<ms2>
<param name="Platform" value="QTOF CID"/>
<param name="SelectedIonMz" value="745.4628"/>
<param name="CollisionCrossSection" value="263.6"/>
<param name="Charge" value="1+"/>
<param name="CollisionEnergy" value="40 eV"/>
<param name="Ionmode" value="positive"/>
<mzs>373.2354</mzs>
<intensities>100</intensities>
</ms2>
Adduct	[2M+H]+
Neutral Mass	372.2274
Formula	C19H28N6O2
Precursor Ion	C38H57N12O4+
Fragments	373.2354 C19H29N6O2+
Rdbe	9
